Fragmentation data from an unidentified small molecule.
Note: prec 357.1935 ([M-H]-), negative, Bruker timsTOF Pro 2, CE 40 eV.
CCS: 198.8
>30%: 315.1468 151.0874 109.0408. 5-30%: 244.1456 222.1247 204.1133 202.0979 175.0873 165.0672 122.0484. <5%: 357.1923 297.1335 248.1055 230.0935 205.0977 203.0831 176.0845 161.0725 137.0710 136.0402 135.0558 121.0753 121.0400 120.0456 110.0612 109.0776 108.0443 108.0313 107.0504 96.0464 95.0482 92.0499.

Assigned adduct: [M-H]-. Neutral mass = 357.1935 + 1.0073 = 358.2008 Da.
Candidates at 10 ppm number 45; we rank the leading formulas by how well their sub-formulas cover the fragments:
C19H26N4O3 +0.8 ppm, 99%
C12H26N10OS -1.1 ppm, 99%
C13H27N8O2P +3.7 ppm, 99%
Equal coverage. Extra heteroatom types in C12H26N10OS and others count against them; C19H26N4O3 stands (+0.8 ppm, RDBE 9).
Candidate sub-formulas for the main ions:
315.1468 C16H19N4O3-, loss of propene (C3H6)
222.1247 C11H16N3O2-, loss of C8H9NO
204.1133 C11H14N3O-, loss of C8H11NO2
202.0979 C11H12N3O-, loss of C8H13NO2
175.0873 C10H11N2O-, loss of C9H14N2O2
165.0672 C8H9N2O2-, loss of C11H16N2O
151.0874 C8H11N2O-, loss of C11H14N2O2
122.0484 C6H6N2O-, loss of C13H19N2O2
109.0408 C5H5N2O-, loss of C14H20N2O2
Product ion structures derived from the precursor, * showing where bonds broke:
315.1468 *n1cccc1C(=O)NCC1CC(c2nc(C3CC3)no2)CC1O
222.1247 *NCC1CC(c2nc(C3CC3)no2)CC1O
204.1133 *NCC1CC(c2nc(C3CC3)no2)CC1*
202.0979 *NCC1CC(c2nc(C3CC3)no2)CC1*
Structure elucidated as CC(C)n1cccc1C(=O)NCC1CC(c2nc(C3CC3)no2)CC1O; its formula is C19H26N4O3.
